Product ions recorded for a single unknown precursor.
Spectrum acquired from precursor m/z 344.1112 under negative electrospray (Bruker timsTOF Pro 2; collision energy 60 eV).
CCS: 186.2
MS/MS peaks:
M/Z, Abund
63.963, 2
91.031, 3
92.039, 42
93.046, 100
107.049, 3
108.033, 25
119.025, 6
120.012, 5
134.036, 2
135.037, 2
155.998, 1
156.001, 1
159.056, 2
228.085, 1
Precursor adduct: [M-H]-. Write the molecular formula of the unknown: C14H23N3O3S2. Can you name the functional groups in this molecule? amide; sulfonamide; thioether; pyridine. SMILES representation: CCC(SC)C(=O)Nc1ccc(S(=O)(=O)NC(C)(C)C)cn1.
